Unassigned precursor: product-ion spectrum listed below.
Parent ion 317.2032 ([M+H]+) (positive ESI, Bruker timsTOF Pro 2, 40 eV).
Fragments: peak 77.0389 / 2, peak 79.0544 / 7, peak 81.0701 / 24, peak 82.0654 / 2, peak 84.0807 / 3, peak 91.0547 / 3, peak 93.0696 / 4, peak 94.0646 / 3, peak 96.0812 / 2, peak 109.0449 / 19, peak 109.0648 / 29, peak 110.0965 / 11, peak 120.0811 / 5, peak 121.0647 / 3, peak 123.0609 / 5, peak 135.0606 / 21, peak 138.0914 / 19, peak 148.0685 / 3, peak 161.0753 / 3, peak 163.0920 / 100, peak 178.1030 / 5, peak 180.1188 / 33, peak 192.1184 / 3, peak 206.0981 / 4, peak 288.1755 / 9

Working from [M+H]+: M = 317.2032 - 1.0073 = 316.1959 Da.
Entry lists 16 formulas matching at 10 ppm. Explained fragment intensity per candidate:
C16H26F2N2O2 -1.0 ppm, 53%
C19H25FN2O +2.6 ppm, 98%
C9H23F3N8O +3.9 ppm, 51%
C12H22F2N8 +7.5 ppm, 82%
C16H29FN2OS -8.0 ppm, 53%
Best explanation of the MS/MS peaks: C19H25FN2O (+2.6 ppm, RDBE 8).
How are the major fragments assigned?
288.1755 C18H23FNO+, loss of CH3N
180.1188 C11H15FN+, loss of C8H11NO
163.0920 C11H12F+, loss of C8H14N2O
138.0914 C8H12NO+, loss of C11H14FN
135.0606 C9H8F+, loss of C10H18N2O
110.0965 C7H12N+, loss of C12H14FNO
109.0648 C7H9O+, loss of C12H17FN2
109.0449 C7H6F+, loss of C12H20N2O; fluorobenzyl
81.0701 C6H9+, loss of C13H17FN2O
These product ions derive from CC1CC(c2ccccc2F)N(C(=O)C2CC23CCNCC3)C1, molecular formula C19H25FN2O.
